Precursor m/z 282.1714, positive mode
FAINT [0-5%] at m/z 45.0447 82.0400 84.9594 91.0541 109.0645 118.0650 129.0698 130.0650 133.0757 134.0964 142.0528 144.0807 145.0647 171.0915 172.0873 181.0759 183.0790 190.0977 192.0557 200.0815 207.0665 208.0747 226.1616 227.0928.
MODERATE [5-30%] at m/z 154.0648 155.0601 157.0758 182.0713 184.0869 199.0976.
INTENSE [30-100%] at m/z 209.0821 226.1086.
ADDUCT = [M+H]+
CANDIDATE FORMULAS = C16H19N5 (+0.3 ppm), C12H24FNO5 (+1.0 ppm), C13H28FNS2 (-2.1 ppm), C8H23N7O2S (+2.6 ppm); 5 CHNOPSFCl formulas within 5 ppm
FORMULA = C16H19N5
GROUPS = benzene ring; pyrazole; pyrimidine
SMILES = Cc1ccc(-c2nn(C(C)(C)C)c3ncnc(N)c23)cc1
INSTRUMENT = Orbitrap ID-X
COLLISION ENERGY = NCE 60%
